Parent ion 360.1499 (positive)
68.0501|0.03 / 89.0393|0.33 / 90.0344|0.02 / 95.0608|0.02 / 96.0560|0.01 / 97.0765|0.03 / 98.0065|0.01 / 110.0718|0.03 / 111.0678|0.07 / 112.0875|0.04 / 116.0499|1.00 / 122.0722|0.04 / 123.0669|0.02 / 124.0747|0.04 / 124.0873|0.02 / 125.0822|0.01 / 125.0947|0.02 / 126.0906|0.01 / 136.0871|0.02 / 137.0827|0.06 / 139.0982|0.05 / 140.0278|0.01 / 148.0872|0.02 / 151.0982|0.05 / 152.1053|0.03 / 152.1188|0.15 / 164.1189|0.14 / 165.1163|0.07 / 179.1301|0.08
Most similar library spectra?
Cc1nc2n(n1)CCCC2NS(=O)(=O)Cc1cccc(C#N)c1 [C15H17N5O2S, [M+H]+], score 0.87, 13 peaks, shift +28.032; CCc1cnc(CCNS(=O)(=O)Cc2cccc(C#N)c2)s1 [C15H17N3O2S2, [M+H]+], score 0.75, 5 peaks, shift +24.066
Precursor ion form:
[M+H]+
Formula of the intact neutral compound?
C17H21N5O2S
Major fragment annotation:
152.1188 C8H14N3+; 116.0499 C8H6N+; 89.0393 C7H5+
Structure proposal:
CC(C)c1nc2n(n1)CCCC2NS(=O)(=O)Cc1cccc(C#N)c1
Instrument:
Bruker timsTOF Pro 2
CE:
60 eV
Collision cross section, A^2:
181.9
